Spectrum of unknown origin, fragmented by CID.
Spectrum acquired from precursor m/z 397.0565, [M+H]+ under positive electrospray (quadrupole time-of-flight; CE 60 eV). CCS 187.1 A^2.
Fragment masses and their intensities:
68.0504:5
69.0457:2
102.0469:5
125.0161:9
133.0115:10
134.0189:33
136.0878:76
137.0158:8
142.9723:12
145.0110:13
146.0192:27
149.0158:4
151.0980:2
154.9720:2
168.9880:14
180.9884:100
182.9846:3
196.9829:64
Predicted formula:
C16H17ClN4O2S2
Contained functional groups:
sulfonamide; benzene ring; thiophene; aryl chloride
Write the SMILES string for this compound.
c1(Cl)ccc2sc(C)c(S(=O)(=O)NC3CCCn4nc(C)nc43)c2c1
Compound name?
5-chloro-2-methyl-N-{2-methyl-5H,6H,7H,8H-[1,2,4]triazolo[1,5-a]pyridin-8-yl}-1-benzothiophene-3-sulfonamide
